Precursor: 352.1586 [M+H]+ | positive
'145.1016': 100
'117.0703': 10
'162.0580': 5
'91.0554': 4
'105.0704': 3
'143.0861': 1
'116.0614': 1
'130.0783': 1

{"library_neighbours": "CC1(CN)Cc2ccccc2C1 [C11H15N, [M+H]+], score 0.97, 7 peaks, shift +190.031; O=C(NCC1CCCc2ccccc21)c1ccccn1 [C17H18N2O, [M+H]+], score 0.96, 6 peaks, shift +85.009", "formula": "C18H25NO4S", "fragments": "162.0580 C6H12NO2S+, 145.1016 C11H13+, 117.0703 C9H9+, 105.0704 C8H9+, 91.0554 C7H7+", "smiles": "C1CS(=O)(=O)CCC1(O)CNC(=O)C1(C)CCc2ccccc2C1", "instrument": "Bruker timsTOF Pro 2", "collision_energy": "40 eV", "ccs": "178.2"}
